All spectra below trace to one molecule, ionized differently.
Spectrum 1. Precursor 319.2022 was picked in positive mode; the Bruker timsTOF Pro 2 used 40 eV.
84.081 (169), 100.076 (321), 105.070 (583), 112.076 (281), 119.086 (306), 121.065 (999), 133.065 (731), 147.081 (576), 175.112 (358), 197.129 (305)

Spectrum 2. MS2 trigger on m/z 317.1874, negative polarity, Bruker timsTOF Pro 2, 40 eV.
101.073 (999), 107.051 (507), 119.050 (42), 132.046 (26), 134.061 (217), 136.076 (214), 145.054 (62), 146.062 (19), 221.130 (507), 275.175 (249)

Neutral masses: 318.1949 from 319.2022 as [M+H]+; 318.1947 from 317.1874 as [M-H]-.
FORMULA: C18H26N2O3
FRAGMENTS: from the [M-H]- precursor, 275.175 C16H23N2O2-, 221.130 C12H17N2O2-, 134.061 C8H8NO-, 107.051 C7H7O-, 101.073 C4H9N2O-
SMILES: CC(=O)NC(C)(C)C(=O)NCc1ccc(C)cc1OCC1CC1
NAME: N-{[2-(cyclopropylmethoxy)-4-methylphenyl]methyl}-2-acetamido-2-methylpropanamide
